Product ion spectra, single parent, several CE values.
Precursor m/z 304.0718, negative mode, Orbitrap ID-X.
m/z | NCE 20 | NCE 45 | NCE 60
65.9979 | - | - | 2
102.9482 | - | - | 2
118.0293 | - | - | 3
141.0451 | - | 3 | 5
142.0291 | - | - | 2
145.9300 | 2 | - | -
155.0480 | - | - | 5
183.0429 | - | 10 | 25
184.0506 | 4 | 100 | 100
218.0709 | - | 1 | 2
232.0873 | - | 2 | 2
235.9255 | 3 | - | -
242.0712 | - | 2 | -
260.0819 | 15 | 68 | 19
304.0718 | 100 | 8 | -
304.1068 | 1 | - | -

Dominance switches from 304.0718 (C17H10N3O3-) to 184.0506 (C10H6N3O-) across the collision energy range.
ADDUCT: [M-H]-
FRAGMENTS: 260.0819 C16H10N3O-; 184.0506 C10H6N3O-; 183.0429 C10H5N3O-
FORMULA: C17H11N3O3
SMILES: O=C(O)c1cccc(Nc2ncnc3c2oc2ccccc23)c1
